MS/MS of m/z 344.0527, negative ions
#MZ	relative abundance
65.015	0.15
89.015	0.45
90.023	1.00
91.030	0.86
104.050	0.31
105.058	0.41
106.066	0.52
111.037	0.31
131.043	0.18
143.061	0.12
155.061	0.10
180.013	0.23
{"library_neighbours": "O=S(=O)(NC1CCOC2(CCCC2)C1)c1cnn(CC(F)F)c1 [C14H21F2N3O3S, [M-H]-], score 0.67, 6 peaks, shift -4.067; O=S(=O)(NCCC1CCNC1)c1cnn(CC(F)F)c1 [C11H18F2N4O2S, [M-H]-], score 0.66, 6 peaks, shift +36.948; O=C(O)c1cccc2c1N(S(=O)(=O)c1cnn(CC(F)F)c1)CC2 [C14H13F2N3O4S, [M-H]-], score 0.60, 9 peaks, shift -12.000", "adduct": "[M-H]-", "candidate_formulas": "C21H9F2NO2 (-0.5 ppm), C13H13F2N3O4S (+1.4 ppm), C10H18Cl2FN5OS (+1.9 ppm), C9H20N3O5PS2 (+5.2 ppm); 107 CHNOPSFCl formulas within 10 ppm", "formula": "C13H13F2N3O4S", "fragments": "106.066 C7H8N-, 91.030 C5H3N2-, 90.023 C5H2N2-", "groups": "carboxylic acid; aniline nitrogen; sulfonamide; benzene ring; pyrazole", "name": "4-[1-(2,2-difluoroethyl)-1H-pyrazole-4-sulfonamido]-2-methylbenzoic acid", "smiles": "Cc1cc(NS(=O)(=O)c2cnn(CC(F)F)c2)ccc1C(=O)O", "instrument": "Bruker timsTOF Pro 2", "collision_energy": "60 eV", "ccs": "175.6"}
